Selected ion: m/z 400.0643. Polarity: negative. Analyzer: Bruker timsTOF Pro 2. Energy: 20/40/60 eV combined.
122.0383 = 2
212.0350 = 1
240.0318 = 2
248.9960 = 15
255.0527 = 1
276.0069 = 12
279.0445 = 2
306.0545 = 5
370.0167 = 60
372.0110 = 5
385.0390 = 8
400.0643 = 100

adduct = [M-H]-
formula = C17H20ClNO6S
fragments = 385.0390 C16H16ClNO6S-; 370.0167 C15H13ClNO6S-
neutral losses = CH3 (a methyl radical) to 385.0390
smiles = COc1cc(S(=O)(=O)Nc2cc(OC)c(Cl)cc2OC)c(OC)cc1C
